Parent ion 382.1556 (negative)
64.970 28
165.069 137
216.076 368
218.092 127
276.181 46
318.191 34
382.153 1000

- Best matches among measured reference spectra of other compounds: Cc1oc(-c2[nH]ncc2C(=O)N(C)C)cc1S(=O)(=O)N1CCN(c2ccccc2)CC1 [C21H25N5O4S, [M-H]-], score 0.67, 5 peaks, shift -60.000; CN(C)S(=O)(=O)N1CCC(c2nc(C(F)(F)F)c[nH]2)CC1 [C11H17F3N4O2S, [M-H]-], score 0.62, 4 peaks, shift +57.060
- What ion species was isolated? [M-H]-
- Formulas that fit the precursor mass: C16H25N5O4S (+0.4 ppm), C17H26F4NO2P (-2.2 ppm), C9H22F5N9S (-2.7 ppm), C13H23F2N5O6 (+3.2 ppm); 42 CHNOPSFCl formulas within 5 ppm
- Top-ranked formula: C16H25N5O4S
- Which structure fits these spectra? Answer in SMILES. Cc1oc(-c2[nH]ncc2C(=O)N(C)C)cc1S(=O)(=O)NCCCN(C)C
- Identify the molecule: 5-(4-{[3-(DIMETHYLAMINO)PROPYL]SULFAMOYL}-5-METHYLFURAN-2-YL)-N,N-DIMETHYL-1H-PYRAZOLE-4-CARBOXAMIDE
- Instrument: Orbitrap ID-X
- Which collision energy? NCE 20%
